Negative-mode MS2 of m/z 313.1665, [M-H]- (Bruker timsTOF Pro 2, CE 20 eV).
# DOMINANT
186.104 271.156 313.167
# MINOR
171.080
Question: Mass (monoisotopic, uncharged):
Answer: 314.1743
Question: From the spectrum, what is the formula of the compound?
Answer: C17H22N4O2
Question: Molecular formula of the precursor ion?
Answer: C17H21N4O2-
Question: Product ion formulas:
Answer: 271.156 C15H19N4O-, 186.104 C11H12N3-
Question: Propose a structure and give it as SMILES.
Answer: CC(=O)NC(C)(C)C(=O)Nc1cc(-c2ccccc2C)nn1C
